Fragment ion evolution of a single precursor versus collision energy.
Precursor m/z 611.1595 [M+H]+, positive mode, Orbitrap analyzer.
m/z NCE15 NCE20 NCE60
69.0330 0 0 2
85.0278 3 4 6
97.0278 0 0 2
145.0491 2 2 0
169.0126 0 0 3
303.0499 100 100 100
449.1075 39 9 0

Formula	C27H30O16
Smiles	CC1OC(Oc2cc(O)c3c(=O)c(OC4OC(CO)C(O)C(O)C4O)c(-c4ccc(O)cc4)oc3c2O)C(O)C(O)C1O
Name	Sinocrassoside C1
